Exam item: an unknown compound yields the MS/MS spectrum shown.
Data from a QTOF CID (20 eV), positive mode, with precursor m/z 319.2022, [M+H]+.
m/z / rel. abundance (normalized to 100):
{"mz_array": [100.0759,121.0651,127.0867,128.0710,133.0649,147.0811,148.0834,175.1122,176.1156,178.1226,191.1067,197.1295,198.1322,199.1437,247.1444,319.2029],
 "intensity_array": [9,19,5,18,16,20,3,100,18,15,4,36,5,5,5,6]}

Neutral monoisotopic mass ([M+H]+): 319.2022 - 1.0073 = 318.1949 Da
The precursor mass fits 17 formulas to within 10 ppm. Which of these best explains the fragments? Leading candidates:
C11H26N8OS -0.3 ppm, 37%
C18H26N2O3 +1.8 ppm, 98%
C12H27N6O2P +5.1 ppm, 48%
C11H23FN8O2 +6.7 ppm, 85%
C15H30N2O3S -8.8 ppm, 36%
Fragments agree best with C18H26N2O3, which has 7 rings plus double bonds and a +1.8 ppm error.
Here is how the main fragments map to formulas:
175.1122 C12H15O+, loss of C6H12N2O2
147.0811 C10H11O+, loss of C8H16N2O2
133.0649 C9H9O+, loss of C9H18N2O2
128.0710 C6H10NO2+, loss of C12H17NO
121.0651 C8H9O+, loss of C10H18N2O2
Solution: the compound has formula C18H26N2O3 and SMILES O=C(C)NC(C)(C)C(=O)NCc1ccc(C)cc1OCC1CC1.
